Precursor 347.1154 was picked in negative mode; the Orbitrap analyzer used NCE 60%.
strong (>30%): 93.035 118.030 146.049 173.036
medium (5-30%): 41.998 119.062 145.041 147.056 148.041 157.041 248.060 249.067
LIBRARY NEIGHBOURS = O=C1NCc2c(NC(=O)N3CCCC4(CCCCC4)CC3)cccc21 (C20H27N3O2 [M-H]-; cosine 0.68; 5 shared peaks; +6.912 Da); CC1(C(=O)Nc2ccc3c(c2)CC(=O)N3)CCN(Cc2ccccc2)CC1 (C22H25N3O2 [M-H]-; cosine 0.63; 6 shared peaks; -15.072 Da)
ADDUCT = [M-H]-
NEUTRAL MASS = 348.1222
FORMULA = C19H16N4O3
PRECURSOR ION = C19H15N4O3-
FRAGMENTS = 173.036 C9H5N2O2-, 146.049 C8H6N2O-, 93.035 C6H5O-
SMILES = c1c(NC(=O)c2ccccc2Oc2cnn(C)c2)ccc2c1CC(=O)N2
